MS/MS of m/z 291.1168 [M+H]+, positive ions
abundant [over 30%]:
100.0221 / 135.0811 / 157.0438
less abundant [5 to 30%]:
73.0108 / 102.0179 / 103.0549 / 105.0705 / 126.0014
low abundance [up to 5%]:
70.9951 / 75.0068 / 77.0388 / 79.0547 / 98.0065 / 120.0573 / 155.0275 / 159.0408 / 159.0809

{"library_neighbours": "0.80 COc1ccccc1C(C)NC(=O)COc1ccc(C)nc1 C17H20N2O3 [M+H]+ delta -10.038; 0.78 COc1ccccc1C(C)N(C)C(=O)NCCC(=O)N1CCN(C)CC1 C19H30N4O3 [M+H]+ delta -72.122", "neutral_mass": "290.1089", "formula": "C15H18N2O2S", "diagnostic_ions": "77.0388 = phenyl", "groups": "amide; methoxy; benzene ring; thiazole", "smiles": "COc1ccccc1C(C)N(C)C(=O)c1scnc1C", "instrument": "Bruker timsTOF Pro 2", "collision_energy": "40 eV", "ccs": "165.6"}
